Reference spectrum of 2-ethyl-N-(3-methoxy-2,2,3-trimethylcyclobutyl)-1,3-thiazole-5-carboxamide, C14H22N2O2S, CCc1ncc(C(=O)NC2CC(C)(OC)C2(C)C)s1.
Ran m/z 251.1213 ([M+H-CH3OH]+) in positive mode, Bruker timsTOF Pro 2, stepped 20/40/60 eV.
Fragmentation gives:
93.0693 [3] = C7H9+ | 95.0857 [19] = C7H11+ | 112.0217 [35] = C5H6NS+ | 140.0170 [100] = C6H6NOS+ |
169.0563 [3] | 183.0598 [4] = C8H11N2OS+ | 195.0582 [6] = C9H11N2OS+ | 251.1215 [17] = C13H19N2OS+
Ion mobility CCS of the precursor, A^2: 158.7
